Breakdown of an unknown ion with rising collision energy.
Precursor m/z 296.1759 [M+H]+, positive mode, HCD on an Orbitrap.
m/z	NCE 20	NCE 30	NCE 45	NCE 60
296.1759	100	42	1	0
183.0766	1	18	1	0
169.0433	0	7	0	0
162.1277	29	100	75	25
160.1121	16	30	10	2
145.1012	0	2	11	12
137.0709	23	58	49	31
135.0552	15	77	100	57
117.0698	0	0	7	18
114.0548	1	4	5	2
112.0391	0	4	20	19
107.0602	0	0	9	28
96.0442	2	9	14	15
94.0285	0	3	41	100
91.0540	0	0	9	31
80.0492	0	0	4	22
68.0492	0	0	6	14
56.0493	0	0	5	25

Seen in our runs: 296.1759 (C18H22N3O+) tops the low-energy scan, 94.0285 (C5H4NO+) tops the high-energy scan.
Question: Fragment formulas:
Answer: 162.1277 C11H16N+, 160.1121 C11H14N+, 145.1012 C11H13+, 137.0709 C7H9N2O+, 135.0552 C7H7N2O+, 117.0698 C9H9+, 107.0602 C6H7N2+, 96.0442 C5H6NO+
Question: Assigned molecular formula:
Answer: C18H21N3O
Question: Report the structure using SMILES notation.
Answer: n1cc(C(=O)N2CCC(Cc3ccccc3)C2)c(C)nc1C
